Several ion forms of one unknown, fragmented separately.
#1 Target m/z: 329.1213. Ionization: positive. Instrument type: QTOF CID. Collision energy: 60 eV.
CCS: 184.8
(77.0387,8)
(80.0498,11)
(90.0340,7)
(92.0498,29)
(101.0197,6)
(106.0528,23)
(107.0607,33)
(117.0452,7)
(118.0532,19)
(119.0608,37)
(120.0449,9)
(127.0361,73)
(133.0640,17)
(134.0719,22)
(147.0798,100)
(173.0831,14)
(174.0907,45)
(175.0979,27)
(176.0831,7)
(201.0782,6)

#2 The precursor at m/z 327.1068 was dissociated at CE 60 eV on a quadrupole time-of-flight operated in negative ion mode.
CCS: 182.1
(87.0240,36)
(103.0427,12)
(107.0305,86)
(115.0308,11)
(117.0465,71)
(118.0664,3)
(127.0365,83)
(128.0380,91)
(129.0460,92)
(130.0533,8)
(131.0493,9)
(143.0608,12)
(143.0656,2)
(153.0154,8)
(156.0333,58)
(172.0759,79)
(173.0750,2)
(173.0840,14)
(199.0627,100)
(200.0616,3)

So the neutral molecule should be 328.1140 from 329.1213 as [M+H]+; 328.1141 from 327.1068 as [M-H]-.
So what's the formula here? C17H14F2N4O
Assigned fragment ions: from the [M+H]+ precursor, 175.0979 C9H11N4+, 127.0361 C7H5F2+, 120.0449 C7H6NO+, 92.0498 C6H6N+, 77.0387 C6H5+
In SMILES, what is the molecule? Cc1n[nH]c(-c2ccc(NC(=O)Cc3ccc(F)c(F)c3)cc2)n1
